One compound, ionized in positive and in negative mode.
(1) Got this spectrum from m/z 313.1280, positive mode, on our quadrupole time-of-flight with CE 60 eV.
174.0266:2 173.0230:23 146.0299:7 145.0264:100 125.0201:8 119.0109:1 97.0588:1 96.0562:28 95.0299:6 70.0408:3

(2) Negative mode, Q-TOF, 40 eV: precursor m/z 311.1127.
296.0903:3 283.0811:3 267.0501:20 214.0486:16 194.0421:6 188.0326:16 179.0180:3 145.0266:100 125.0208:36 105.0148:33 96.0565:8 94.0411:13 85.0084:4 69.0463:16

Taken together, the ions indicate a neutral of 312.1207 from 313.1280 as [M+H]+; 312.1200 from 311.1127 as [M-H]-.
- Formula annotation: C14H15F3N4O
- Peak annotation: from the [M+H]+ precursor, 145.0264 C7H4F3+; 125.0201 C7H3F2+; 96.0562 C4H6N3+; 70.0408 C2H4N3+
- Structure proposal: CCn1ncnc1C(C)NC(=O)c1ccc(F)c(C(F)F)c1
